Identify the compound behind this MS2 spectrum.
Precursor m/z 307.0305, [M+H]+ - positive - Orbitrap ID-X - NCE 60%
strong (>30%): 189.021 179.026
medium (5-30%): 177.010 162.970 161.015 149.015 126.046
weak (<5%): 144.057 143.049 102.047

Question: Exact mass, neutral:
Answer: 306.0230
Question: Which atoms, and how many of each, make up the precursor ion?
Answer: C14H12ClN2O2S+
Question: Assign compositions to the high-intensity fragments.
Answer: 161.015 C10H6Cl+; 126.046 C10H6+
Question: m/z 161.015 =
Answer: C10H6Cl+
Question: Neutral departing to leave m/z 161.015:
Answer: C4H6N2O2S
Question: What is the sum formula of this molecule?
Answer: C14H11ClN2O2S
Question: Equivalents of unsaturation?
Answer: 10
Question: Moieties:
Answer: benzene ring; pyrazole; aryl chloride
Question: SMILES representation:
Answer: c1ccc2c(S(=O)(=O)n3ccc(C)n3)ccc(Cl)c2c1
